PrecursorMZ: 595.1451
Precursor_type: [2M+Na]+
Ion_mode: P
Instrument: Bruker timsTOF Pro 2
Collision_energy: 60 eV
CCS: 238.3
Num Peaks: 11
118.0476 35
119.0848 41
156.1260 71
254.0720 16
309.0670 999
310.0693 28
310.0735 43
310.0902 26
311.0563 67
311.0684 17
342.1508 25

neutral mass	286.0776
formula	C15H14N2O2S
groups	benzene ring; pyrazole
smiles	Cc1cc(C)n(S(=O)(=O)c2ccc3ccccc3c2)n1
name	3,5-dimethyl-1-(naphthalene-2-sulfonyl)-1H-pyrazole
